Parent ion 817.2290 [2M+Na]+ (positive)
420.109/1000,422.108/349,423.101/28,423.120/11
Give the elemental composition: C21H20ClN3O3. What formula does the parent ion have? C42H40Cl2N6NaO6+. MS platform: Bruker timsTOF Pro 2. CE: 20 eV. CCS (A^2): 266.6.
